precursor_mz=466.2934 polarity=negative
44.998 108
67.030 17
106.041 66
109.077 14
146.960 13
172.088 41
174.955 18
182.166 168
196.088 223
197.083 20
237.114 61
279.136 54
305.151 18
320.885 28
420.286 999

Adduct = [M+HCOO]-
Candidate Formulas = C24H35N7 (-0.5 ppm), C21H36FN7O (-3.2 ppm), C21H41F2N3OS (+3.2 ppm), C23H39F4NO (-3.8 ppm), C23H40ClN5 (-4.8 ppm); 15 CHNOPSFCl formulas within 5 ppm
Formula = C24H35N7
Fragments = 420.286 C24H34N7-, 279.136 C15H15N6-, 172.088 C10H10N3-, 106.041 C5H4N3-
Smiles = CCN(CC)CCCC(C)Nc1nc(C)cc(Nc2ccc3nc(C)cc(N)c3c2)n1
Instrument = Orbitrap ID-X
Collision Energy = merged NCE 15/20/60
